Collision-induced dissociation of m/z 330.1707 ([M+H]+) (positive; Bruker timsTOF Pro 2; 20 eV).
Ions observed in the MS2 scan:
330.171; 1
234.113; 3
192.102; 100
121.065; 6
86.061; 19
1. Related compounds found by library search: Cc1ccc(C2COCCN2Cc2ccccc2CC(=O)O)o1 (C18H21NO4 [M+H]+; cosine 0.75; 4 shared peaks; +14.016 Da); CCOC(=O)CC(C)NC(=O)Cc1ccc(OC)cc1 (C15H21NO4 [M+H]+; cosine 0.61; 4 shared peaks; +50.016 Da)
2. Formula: C19H23NO4
3. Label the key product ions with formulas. 192.102 C11H14NO2+; 121.065 C8H9O+; 86.061 C4H8NO+
4. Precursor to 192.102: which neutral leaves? C8H10O2
5. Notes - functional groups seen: amide; methoxy; benzene ring; morpholine; furan
6. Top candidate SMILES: c1ccc(OC)c(CC(=O)N2CCOCC2c2ccc(CC)o2)c1
